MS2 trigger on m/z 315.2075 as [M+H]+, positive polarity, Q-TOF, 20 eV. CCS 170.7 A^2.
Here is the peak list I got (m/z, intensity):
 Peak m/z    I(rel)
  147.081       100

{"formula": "C19H26N2O2", "fragments": "147.081 C10H11O+", "smiles": "COc1ccccc1C=CCN1CCCN(C(=O)C2CC2)CC1", "name": "1-cyclopropanecarbonyl-4-[3-(2-methoxyphenyl)prop-2-en-1-yl]-1,4-diazepane"}
